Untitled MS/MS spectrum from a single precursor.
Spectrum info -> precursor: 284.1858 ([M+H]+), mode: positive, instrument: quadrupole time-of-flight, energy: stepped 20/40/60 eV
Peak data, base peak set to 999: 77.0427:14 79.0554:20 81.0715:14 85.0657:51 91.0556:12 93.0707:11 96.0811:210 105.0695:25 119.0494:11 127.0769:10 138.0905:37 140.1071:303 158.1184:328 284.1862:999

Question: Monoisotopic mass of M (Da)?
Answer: 283.1784
Question: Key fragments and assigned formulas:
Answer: 158.1184 C8H16NO2+, 140.1071 C8H14NO+, 138.0905 C8H12NO+, 96.0811 C6H10N+, 85.0657 C5H9O+
Question: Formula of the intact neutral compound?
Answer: C15H25NO4
Question: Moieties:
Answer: carboxylic acid; amide; piperidine
Question: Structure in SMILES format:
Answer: C1CC(CCC(=O)O)CN(C(=O)CC2CCCCO2)C1
